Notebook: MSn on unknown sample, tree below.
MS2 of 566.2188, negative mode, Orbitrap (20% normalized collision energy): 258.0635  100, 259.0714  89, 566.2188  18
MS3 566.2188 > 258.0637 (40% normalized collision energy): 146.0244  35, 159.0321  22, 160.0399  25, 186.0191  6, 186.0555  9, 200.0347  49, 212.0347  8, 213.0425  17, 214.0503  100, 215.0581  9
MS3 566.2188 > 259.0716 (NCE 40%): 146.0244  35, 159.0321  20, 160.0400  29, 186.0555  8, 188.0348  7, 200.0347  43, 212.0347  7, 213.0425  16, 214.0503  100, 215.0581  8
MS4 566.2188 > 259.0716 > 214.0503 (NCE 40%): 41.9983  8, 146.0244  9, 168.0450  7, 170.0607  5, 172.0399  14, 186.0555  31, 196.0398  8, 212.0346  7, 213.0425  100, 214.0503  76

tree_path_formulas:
C32H29FN5O4- -(C19H18FN3)-> C13H11N2O4- -(CH3NO)-> C12H8NO3-
1. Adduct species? [M-H]-
2. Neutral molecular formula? C32H30FN5O4
3. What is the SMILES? N#Cc1ccc(N2CCN(Cc3ccc(COc4cccc5c4CN(C4CCC(=O)NC4=O)C5=O)cc3)CC2)c(F)c1
4. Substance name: Mezigdomide
